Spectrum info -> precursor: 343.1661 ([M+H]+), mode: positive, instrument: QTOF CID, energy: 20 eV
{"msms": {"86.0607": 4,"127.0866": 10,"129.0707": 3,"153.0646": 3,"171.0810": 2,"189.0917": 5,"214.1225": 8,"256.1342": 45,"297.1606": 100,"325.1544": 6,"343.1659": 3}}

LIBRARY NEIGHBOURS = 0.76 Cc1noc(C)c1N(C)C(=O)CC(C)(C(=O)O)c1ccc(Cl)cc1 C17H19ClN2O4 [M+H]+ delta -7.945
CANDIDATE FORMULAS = C19H22N2O4 (+2.5 ppm), C15H28ClFO5 (-6.2 ppm), C16H26N2O4S (-7.3 ppm), C16H32ClFS2 (-8.7 ppm); 56 CHNOPSFCl formulas within 10 ppm
FORMULA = C19H22N2O4
NEUTRAL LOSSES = CH2O2 (formic acid (or H2O + CO)) to 297.1606
SMILES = Cc1noc(C)c1N(C)C(=O)CC1(C(=O)O)CCCc2ccccc21
